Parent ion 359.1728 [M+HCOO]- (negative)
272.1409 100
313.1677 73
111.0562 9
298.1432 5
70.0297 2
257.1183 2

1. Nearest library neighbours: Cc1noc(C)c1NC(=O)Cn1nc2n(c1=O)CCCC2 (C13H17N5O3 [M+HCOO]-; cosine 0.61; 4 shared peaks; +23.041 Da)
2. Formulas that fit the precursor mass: C17H22N4O2 (+1.0 ppm), C13H27FO7 (+1.6 ppm), C12H25F3N4S (-1.9 ppm), C12H23ClN8 (+3.7 ppm); 29 CHNOPSFCl formulas within 10 ppm
3. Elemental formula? C17H22N4O2
4. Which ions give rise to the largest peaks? 313.1677 C17H21N4O2-; 272.1409 C15H18N3O2-; 111.0562 C5H7N2O-
5. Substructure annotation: aniline nitrogen, urea, benzene ring, pyrrolidine
6. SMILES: N1(c2ccccc2)CCC(CNC(=O)Nc2c(C)noc2C)C1
7. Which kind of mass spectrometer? Bruker timsTOF Pro 2
8. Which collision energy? 20 eV
9. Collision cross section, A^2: 192.3
